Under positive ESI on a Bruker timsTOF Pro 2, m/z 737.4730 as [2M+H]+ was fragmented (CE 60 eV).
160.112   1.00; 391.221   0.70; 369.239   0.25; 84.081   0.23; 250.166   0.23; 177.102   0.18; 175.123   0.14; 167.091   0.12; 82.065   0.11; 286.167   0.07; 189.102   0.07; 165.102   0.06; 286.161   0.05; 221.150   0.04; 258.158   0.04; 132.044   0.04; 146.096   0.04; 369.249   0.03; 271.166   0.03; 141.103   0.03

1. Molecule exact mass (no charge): 368.2325
2. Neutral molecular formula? C20H28N6O
3. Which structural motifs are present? amide, secondary amine, aniline nitrogen, benzene ring, piperidine
4. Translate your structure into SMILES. Cc1c(C(=O)N2Cc3ccccc3N(C)CC2C)nnn1C1CCNCC1
